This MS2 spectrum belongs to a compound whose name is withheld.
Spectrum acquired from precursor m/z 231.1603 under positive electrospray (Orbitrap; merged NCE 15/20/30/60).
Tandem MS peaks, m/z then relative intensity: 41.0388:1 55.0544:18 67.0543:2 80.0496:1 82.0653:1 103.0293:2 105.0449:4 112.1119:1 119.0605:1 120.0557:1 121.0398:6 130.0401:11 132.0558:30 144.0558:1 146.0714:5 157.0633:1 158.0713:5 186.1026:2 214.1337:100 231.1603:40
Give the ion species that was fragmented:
[M+H]+
Precursor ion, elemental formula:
C13H19N4+
Fragment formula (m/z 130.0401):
C7H4N3+
From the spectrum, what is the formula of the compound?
C13H18N4
2D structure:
c1(C#N)ccc(N2CCC(CCN)CC2)cn1
